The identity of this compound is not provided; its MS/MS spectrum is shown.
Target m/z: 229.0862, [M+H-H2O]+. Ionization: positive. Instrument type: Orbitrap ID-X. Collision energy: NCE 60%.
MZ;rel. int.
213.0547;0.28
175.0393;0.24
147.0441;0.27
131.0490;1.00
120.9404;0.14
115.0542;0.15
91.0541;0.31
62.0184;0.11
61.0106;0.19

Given [M+H-H2O]+, one obtains M = 229.0862 + 17.0033 = 246.0895 Da.
Q: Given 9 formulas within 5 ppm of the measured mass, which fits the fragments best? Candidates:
C6H16ClFN4O3 0.0 ppm, 31%
C14H14O4 +1.1 ppm, 84%
C7H14N6O2S -1.7 ppm, 32%
C12H16F2OS +2.0 ppm, 39%
Alternative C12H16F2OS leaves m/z 131.0490 unexplained; C14H14O4 annotates it as C9H7O+.
Looks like C14H14O4 is the answer: fragments fit, +1.1 ppm, RDBE 8.
So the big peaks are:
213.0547 C13H9O3+, loss of CH4
175.0393 C10H7O3+, loss of C4H6
147.0441 C9H7O2+, loss of C5H6O
131.0490 C9H7O+, loss of C5H6O2
115.0542 C9H7+, loss of C5H6O3
91.0541 C7H7+, loss of C7H6O3; benzyl/tropylium
Most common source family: Apiaceae
These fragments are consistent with Decursinol, C14H14O4 (CC1(C)Oc2cc3oc(=O)ccc3cc2CC1O).
Spatial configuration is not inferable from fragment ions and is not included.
